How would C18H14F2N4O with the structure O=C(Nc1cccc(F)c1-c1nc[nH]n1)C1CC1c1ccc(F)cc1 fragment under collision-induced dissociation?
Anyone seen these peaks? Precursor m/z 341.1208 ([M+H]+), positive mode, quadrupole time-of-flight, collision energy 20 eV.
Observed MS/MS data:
strong (>30%): 179.073 163.056 [C10H8FO+]
medium (5-30%): 341.122 [C18H15F2N4O+] 145.045 [C10H6F+] 135.061 [C9H8F+]
CCS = 181.8
